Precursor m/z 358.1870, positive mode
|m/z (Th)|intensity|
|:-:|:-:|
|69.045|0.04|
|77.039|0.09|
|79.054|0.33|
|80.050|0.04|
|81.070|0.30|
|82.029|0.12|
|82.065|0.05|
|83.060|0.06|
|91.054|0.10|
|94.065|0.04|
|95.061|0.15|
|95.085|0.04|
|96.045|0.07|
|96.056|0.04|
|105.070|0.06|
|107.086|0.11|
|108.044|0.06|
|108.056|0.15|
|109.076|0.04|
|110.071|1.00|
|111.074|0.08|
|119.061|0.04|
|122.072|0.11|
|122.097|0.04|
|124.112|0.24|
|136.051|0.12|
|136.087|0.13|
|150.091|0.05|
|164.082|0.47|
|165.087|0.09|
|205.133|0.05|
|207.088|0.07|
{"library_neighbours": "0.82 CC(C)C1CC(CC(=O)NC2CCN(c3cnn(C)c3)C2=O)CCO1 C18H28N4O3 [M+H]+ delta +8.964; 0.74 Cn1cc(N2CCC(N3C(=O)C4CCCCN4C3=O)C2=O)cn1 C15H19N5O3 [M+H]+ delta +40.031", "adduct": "[M+H]+", "candidate_formulas": "C18H23N5O3 (-1.0 ppm), C15H32FNO3S2 (-2.9 ppm), C15H24FN5O4 (-4.2 ppm), C14H31NO7S (-6.7 ppm), C10H24FN7O6 (+7.0 ppm); 46 CHNOPSFCl formulas within 10 ppm", "formula": "C18H23N5O3", "fragments": "164.082 C8H10N3O+; 124.112 C8H14N+; 110.071 C5H8N3+; 81.070 C6H9+; 79.054 C6H7+", "smiles": "Cn1cc(N2CCC(N3C(=O)C4CC5CCCCC5N4C3=O)C2=O)cn1", "instrument": "Bruker timsTOF Pro 2", "collision_energy": "60 eV", "ccs": "185.8"}
